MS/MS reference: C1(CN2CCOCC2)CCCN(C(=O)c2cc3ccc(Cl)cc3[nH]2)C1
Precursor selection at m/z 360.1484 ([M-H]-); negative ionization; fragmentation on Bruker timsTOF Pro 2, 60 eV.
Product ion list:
w, 0-5% at m/z 261.0787 [C14H14ClN2O-].
m, 5-30% at m/z 114.0357 [C8H4N-]	163.0207	205.0177 [C10H6ClN2O-]	219.0339 [C11H8ClN2O-]	224.0961	273.0776 [C15H14ClN2O-]	360.1502.
s, 30-100% at m/z 149.0028 [C8H4ClN-]	150.0113 [C8H5ClN-]	259.0637 [C14H12ClN2O-].
CCS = 187.0
